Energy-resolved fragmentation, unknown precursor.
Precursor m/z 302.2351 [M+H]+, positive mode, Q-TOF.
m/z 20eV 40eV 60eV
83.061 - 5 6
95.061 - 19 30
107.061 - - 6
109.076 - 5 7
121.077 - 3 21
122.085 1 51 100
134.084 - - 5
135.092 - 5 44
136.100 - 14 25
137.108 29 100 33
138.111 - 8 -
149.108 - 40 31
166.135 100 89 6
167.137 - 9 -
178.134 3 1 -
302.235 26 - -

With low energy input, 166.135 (C9H16N3+) is the prominent product ion; with high energy input, 122.085 (C7H10N2+) is.
fragments: 166.135 C9H16N3+; 149.108 C9H13N2+; 137.108 C8H13N2+; 136.100 C8H12N2+; 135.092 C8H11N2+; 122.085 C7H10N2+; 121.077 C7H9N2+; 95.061 C5H7N2+
formula: C17H27N5
smiles: c1(C)cn2c(n1)C(CNCc1c[nH]nc1C(C)(C)C)CCC2
name: [(3-tert-butyl-1H-pyrazol-4-yl)methyl]({2-methyl-5H,6H,7H,8H-imidazo[1,2-a]pyridin-8-yl}methyl)amine
